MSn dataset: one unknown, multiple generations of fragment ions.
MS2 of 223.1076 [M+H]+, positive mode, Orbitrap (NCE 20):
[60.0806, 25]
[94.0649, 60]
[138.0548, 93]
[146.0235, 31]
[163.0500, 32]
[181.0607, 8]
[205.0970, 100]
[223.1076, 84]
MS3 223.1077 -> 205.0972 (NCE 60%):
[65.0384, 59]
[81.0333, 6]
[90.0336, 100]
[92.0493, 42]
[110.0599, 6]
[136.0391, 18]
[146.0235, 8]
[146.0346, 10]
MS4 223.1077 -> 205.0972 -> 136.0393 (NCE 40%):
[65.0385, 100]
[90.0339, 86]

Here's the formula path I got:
C11H15N2O3+ -(H2O)-> C11H13N2O2+ -(C4H7N)-> C7H6NO2+
- Which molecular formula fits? C11H14N2O3
- Compound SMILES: CC(C)NC(=O)Nc1cccc(C(=O)O)c1
